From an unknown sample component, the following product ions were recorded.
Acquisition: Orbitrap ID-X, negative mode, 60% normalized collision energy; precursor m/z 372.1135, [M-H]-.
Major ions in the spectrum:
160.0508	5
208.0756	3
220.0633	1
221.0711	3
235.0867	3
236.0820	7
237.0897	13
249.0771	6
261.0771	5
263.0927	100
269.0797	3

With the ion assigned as [M-H]-, the free molecule has mass 372.1135 + 1.0073 = 373.1208.
Mass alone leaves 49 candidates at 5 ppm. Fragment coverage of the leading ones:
C17H19N5O3S -0.2 ppm, 100%
C20H15F4N3 +1.5 ppm, 98%
C18H12FN9 +2.2 ppm, 98%
C11H20N9O2PS +2.5 ppm, 100%
C12H19F4N5O2S +3.3 ppm, 99%
Parsimony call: C17H19N5O3S (-0.2 ppm, RDBE 11) beats C11H20N9O2PS, which covers the fragments equally but needs more heteroatom kinds.
Main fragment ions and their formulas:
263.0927 C15H11N4O-, loss of C2H7NO2S
249.0771 C14H9N4O-, loss of C3H9NO2S
Annotated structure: N~6~,N~6~-DIMETHYL-9-OXO-2-PHENYL-5,7,8,9-TETRAHYDROPYRAZOLO[1,5-A]PYRIDO[3,4-D]PYRIMIDINE-6(1H)-SULFONAMIDE (C17H19N5O3S), CN(C)S(=O)(=O)N1CCc2c(nc3cc(-c4ccccc4)[nH]n3c2=O)C1
